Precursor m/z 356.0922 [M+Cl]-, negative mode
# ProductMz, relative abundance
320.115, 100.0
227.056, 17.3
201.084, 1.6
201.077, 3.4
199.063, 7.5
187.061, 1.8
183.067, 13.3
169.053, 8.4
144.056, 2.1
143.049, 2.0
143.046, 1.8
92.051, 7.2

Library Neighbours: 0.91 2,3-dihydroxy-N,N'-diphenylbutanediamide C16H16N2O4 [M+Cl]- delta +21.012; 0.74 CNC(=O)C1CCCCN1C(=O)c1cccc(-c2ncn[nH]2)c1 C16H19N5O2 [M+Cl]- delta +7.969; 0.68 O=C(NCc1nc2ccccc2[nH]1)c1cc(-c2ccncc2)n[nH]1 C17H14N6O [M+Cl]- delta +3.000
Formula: C17H15N5O2
Fragments: 320.115 C17H14N5O2-; 227.056 C11H7N4O2-; 183.067 C10H7N4-
Neutral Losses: ClH (hydrogen chloride) to 320.115
Name: N-phenyl-2-{[3-(1H-1,2,4-triazol-5-yl)phenyl]formamido}acetamide
Smiles: O=C(CNC(=O)c1cccc(-c2ncn[nH]2)c1)Nc1ccccc1
Instrument: Bruker timsTOF Pro 2
Collision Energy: 20/40/60 eV combined
Ccs: 181.5
